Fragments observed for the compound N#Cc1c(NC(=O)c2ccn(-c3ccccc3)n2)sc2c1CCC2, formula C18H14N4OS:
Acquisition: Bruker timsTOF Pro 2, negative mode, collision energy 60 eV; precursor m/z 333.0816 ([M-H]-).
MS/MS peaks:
81.978 2
92.051 100
130.052 4
134.009 4 C7H4NS-
143.061 24 C9H7N2-
161.017 5 C8H5N2S-
162.025 32 C8H6N2S-
Collision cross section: 187.9
